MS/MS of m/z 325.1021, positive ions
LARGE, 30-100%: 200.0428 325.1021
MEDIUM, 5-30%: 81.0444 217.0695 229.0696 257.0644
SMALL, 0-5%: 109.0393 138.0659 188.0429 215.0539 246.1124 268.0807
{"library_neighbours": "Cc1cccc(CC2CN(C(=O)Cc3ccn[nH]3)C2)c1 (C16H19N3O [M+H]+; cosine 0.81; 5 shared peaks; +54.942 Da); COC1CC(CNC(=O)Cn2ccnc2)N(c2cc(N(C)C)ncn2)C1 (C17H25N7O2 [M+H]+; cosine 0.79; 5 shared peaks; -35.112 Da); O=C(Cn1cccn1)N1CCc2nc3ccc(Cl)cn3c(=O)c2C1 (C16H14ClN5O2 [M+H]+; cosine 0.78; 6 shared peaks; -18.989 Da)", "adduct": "[M+H]+", "formula": "C13H11F3N6O", "smiles": "O=C(Cn1ccnc1)NCc1nnc2cc(C(F)(F)F)ccn12", "instrument": "Orbitrap ID-X", "collision_energy": "NCE 20"}
